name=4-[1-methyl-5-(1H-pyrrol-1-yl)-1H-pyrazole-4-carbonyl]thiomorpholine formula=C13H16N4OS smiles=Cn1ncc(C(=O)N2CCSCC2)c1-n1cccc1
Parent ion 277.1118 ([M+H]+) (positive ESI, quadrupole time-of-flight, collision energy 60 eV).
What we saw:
#m/z, abundance %
78.0345, 23
80.0501, 21
92.0499, 79
93.0452, 30
103.0420, 100
104.0499, 80
105.0452, 31
117.0503, 54
119.0612, 67
159.0431, 35
174.0667, 76
